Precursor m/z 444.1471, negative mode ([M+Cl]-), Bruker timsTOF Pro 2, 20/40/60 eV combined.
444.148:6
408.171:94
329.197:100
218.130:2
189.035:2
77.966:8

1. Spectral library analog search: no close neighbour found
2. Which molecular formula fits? C18H27N5O4S
3. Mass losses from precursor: ClH (hydrogen chloride) to 408.171
4. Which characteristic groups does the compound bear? amide, aniline nitrogen, sulfonamide, benzene ring, piperidine
5. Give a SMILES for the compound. NC(=O)c1ccc(N2CCCCC2)c(NC(=O)C2CCN(S(N)(=O)=O)CC2)c1
